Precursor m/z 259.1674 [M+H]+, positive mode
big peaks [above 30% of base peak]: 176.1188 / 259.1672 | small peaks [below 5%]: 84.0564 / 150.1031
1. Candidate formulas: C12H22F4O (-2.1 ppm), C13H18N6 (+3.2 ppm), C12H23ClN4 (-3.9 ppm), C7H20F2N6O2 (-5.6 ppm); 9 CHNOPSFCl formulas within 10 ppm
2. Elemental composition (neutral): C13H18N6
3. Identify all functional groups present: tertiary amine, piperidine, pyrimidine
4. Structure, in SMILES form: Cc1nc(C2CCCCN2Cc2ncccn2)n[nH]1
5. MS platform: Bruker timsTOF Pro 2
6. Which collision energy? 20 eV
7. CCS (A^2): 158.7
